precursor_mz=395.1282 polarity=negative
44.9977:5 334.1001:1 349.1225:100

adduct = [M+HCOO]-
candidate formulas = C17H22N2O4S (-0.1 ppm), C9H24ClFN6O3S (-0.9 ppm), C13H25ClF2O6 (-2.2 ppm); 45 CHNOPSFCl formulas within 5 ppm
formula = C17H22N2O4S
fragments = 349.1225 C17H21N2O4S-
smiles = COc1ccc2[nH]cc(CC(=O)N3CCC(CS(C)(=O)=O)C3)c2c1
instrument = Orbitrap ID-X
collision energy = NCE 20
